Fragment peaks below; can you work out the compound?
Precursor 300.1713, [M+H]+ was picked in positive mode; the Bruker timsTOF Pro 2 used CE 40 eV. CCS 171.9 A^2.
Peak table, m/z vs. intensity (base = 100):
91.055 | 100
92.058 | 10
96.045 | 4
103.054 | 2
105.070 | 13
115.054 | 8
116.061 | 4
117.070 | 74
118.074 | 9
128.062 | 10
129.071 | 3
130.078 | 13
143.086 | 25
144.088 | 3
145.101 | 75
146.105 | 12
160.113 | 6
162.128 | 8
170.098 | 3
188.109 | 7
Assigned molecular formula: C17H21N3O2. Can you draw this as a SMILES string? Cc1cc(CNC(=O)N2CCC(Cc3ccccc3)C2)no1.
